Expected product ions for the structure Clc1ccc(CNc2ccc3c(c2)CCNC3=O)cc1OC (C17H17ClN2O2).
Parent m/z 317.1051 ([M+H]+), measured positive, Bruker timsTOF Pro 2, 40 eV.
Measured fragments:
strong (>30%): 155.026
medium (5-30%): 162.079 141.011 125.016 317.106
weak (<5%): 91.055
